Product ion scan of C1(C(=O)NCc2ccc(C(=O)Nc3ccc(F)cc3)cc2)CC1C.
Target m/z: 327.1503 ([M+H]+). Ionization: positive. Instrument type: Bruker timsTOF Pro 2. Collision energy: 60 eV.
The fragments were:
strong (>30%): 89.039 [C7H5+] 90.046 [C7H6+]
medium (5-30%): 83.049 [C5H7O+] 118.041 [C8H6O+] 200.088 [C13H11FN+]
weak (<5%): 77.039 [C6H5+] 105.033 [C7H5O+] 106.065 [C7H8N+] 110.040 [C6H5FN+] 134.060 [C8H8NO+] 185.065 [C12H8FN+]
